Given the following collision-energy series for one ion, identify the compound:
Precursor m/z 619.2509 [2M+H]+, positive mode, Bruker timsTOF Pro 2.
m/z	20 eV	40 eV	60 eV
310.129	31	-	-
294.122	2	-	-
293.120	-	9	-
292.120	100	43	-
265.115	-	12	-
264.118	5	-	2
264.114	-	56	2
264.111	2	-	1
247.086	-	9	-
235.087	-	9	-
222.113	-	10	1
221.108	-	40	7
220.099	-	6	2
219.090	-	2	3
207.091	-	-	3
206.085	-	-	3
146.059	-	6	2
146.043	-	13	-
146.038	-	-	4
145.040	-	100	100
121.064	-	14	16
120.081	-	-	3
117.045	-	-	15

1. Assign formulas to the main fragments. 310.129 C16H16N5O2+; 292.120 C16H14N5O+; 121.064 C8H9O+
2. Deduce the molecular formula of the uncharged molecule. C16H15N5O2
3. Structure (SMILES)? O=C(NCc1cccc(CO)c1)c1cccc(-n2cnnn2)c1
